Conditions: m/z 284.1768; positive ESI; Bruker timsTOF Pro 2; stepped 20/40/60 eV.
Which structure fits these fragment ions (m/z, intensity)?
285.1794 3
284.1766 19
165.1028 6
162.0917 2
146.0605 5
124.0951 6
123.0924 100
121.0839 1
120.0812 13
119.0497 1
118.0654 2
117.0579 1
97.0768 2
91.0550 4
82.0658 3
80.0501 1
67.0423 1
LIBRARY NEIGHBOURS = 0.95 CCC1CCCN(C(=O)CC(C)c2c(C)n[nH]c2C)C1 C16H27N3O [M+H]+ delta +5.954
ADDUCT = [M+H]+
CANDIDATE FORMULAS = C17H21N3O (+3.7 ppm), C7H19F2N9O (+5.2 ppm), C9H25N5O3S (+6.0 ppm), C12H27FNO3P (-6.1 ppm); 14 CHNOPSFCl formulas within 10 ppm
FORMULA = C17H21N3O
FRAGMENTS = 165.1028 C9H13N2O+; 123.0924 C7H11N2+; 120.0812 C8H10N+
DIAGNOSTIC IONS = 91.0550 = benzyl/tropylium
SMILES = Cc1n[nH]c(C)c1C(C)CC(=O)N1Cc2ccccc2C1
